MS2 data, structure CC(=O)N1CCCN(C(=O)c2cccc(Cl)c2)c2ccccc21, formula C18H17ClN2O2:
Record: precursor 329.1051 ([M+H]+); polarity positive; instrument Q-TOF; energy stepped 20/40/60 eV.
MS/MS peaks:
75.023 51 C6H3+
111.000 601 C6H4Cl+
119.061 36 C7H7N2+
138.995 999 C7H4ClO+
147.092 36 C9H11N2+
148.100 68 C9H12N2+
287.095 512 C16H16ClN2O+
329.105 72 C18H18ClN2O2+
